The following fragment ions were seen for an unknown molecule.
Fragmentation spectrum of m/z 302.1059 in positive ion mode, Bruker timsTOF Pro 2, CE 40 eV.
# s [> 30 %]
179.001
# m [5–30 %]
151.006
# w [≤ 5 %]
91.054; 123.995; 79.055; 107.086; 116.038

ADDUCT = [M+H-H2O]+
FORMULA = C16H18ClN3O2
SMILES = O=C(NCC1(C2(O)CCC2)CC1)c1cnn2cccc(Cl)c12
